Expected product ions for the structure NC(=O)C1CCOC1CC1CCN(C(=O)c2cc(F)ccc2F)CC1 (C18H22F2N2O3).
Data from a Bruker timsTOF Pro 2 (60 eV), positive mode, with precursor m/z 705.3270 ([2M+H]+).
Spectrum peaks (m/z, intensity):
Minor, <5% at m/z 151.1113 161.0974 178.1240 194.1189 195.1495.
Intermediate, 5-30% at m/z 268.1148.
Dominant, >30% at m/z 141.0148 336.1411 353.1671.
